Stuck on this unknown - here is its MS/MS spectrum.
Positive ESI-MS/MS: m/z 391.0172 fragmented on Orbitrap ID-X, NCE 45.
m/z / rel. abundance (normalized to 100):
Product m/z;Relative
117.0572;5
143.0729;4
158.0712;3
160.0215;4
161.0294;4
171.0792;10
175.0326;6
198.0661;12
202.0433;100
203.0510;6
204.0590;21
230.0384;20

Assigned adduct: [M+H]+. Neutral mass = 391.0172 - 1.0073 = 390.0099 Da.
Taking C17H12Cl2N4OS from the 119 candidates at 5 ppm (-2.5 ppm error, RDBE 13).
Formulas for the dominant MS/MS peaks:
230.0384 C11H8N3OS+, loss of C6H5Cl2N
204.0590 C10H10N3S+, loss of C7H3Cl2NO
203.0510 C10H9N3S+, loss of C7H4Cl2NO
202.0433 C10H8N3S+, loss of C7H5Cl2NO
Annotation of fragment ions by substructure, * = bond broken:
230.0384 *C(=O)CSc1ccc(-c2cccnc2)nn1
204.0590 *CSc1ccc(-c2cccnc2)nn1
203.0510 *CSc1ccc(-c2cccnc2)nn1
202.0433 *CSc1ccc(-c2cccnc2)nn1
Formula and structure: C17H12Cl2N4OS; O=C(CSc1ccc(-c2cccnc2)nn1)Nc1cc(Cl)ccc1Cl
